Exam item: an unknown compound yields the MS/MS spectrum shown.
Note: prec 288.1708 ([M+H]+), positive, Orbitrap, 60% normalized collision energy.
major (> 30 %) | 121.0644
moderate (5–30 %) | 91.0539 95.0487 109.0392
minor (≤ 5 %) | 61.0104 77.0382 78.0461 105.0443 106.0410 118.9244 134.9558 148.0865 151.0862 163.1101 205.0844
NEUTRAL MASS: 287.1634
PRECURSOR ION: C16H22N3O2+
FRAGMENTS: 121.0644 C8H9O+, 109.0392 C5H5N2O+, 95.0487 C6H7O+, 91.0539 C7H7+, 78.0461 C6H6+
DIAGNOSTIC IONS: 121.0644 = methoxybenzyl, 91.0539 = benzyl/tropylium, 77.0382 = phenyl
FORMULA: C16H21N3O2
RDBE: 8
GROUPS: amide, methoxy, benzene ring, pyrazole
SMILES: COc1ccc(CNC(=O)c2cnn(C(C)C)c2C)cc1
